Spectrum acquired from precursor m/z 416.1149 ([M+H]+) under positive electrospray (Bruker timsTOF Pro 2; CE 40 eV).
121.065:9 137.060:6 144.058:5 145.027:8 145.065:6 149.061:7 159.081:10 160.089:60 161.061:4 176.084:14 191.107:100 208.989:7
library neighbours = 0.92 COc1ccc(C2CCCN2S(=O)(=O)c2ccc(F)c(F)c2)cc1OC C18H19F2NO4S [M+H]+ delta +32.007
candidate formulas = C14H24ClFN3O6P (+0.2 ppm), C19H20F3NO4S (+2.7 ppm), C16H20Cl2FN7O (-3.4 ppm); 199 CHNOPSFCl formulas within 10 ppm
formula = C19H20F3NO4S
fragments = 208.989 C7H4F3O2S+, 145.065 C10H9O+, 145.027 C7H4F3+, 137.060 C8H9O2+
smiles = COc1ccc(C2CCCN2S(=O)(=O)c2ccccc2C(F)(F)F)cc1OC
name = 2-(3,4-dimethoxyphenyl)-1-[2-(trifluoromethyl)benzenesulfonyl]pyrrolidine
